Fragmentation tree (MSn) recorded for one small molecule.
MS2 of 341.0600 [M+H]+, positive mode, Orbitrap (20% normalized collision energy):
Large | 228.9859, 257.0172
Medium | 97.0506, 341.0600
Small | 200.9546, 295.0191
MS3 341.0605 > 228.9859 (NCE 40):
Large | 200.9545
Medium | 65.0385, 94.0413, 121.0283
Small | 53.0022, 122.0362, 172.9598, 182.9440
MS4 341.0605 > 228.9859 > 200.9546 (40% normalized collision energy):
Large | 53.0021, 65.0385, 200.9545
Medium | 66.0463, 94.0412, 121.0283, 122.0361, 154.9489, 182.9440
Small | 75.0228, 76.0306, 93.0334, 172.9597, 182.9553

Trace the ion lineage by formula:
C13H18BrN4O2+ -(C4H8N4)-> C9H10BrO2+ -(C2H4)-> C7H6BrO2+
Which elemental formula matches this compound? C13H17BrN4O2
Record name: N-(3-bromo-4,5-diethoxybenzyl)-1H-1,2,4-triazol-3-amine
SMILES: CCOc1cc(CNc2ncn[nH]2)cc(Br)c1OCC
